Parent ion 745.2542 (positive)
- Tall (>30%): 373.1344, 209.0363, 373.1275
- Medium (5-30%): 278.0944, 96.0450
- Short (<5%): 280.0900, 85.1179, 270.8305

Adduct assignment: [2M+H]+. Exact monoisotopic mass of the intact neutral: 372.1241. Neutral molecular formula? C20H21ClN2O3. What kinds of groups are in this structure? amide, benzene ring, pyridine, pyrrolidine, aryl chloride. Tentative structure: O=C(c1ccc(OC2CCC2)cc1Cl)N1CCC(Oc2ccncc2)C1. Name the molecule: 4-{[1-(2-chloro-4-cyclobutoxybenzoyl)pyrrolidin-3-yl]oxy}pyridine. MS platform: Bruker timsTOF Pro 2. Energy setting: 40 eV. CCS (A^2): 279.8.
